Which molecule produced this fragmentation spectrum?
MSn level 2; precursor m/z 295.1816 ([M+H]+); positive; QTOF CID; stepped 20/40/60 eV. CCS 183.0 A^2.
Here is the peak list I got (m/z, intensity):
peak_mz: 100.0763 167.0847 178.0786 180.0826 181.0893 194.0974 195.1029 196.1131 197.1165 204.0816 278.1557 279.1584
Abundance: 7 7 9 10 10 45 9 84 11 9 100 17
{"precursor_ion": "C19H23N2O+", "formula": "C19H22N2O", "rdbe": "10", "smiles": "NCCCCC(=O)N1CCc2cc(-c3ccccc3)ccc21", "name": "5-amino-1-(5-phenyl-2,3-dihydro-1H-indol-1-yl)pentan-1-one"}
